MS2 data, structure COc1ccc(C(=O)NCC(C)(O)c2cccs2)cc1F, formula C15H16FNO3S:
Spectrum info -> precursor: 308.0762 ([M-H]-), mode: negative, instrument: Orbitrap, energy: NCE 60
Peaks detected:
mz,intensity,formula
166.0297,177,
138.0116,233,
126.0115,251,
125.0400,129,
123.0446,93,
111.0246,174,C6H4FO-
110.0166,201,
98.0242,300,C4H4NO2-
82.9955,999,C4H3S-
70.0292,514,C3H4NO-
41.9980,125,CNO-
